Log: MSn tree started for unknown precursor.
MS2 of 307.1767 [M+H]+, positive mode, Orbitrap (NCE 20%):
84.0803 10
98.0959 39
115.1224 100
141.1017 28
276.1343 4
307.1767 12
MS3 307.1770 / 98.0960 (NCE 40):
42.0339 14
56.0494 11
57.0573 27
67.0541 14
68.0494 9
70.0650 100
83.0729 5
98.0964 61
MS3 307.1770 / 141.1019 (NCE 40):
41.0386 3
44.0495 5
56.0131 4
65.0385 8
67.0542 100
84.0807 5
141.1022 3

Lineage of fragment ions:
C15H23N4O3+, minus C9H11N3O3 gives C6H12N+
C15H23N4O3+, minus C8H10N2O2 gives C7H13N2O+
formula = C15H22N4O3
smiles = CNC1(CNC(=O)Nc2cccc(NC(=O)OC)c2)CCC1
